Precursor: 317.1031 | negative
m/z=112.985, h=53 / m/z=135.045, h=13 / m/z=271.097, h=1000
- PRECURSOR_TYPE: [M+HCOO]-
- Exact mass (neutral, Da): 272.1049
- Which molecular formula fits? C16H16O4
- Annotate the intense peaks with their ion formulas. 271.097 C16H15O4-
- NPClassifier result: Shikimates and Phenylpropanoids / Flavonoids
- Identify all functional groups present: ketone; phenol; methoxy; benzene ring
- Known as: Loureirin C
- Annotated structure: COc1cc(O)ccc1CCC(=O)c1ccc(O)cc1
- Which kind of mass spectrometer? Orbitrap ID-X
- Collision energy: NCE 15
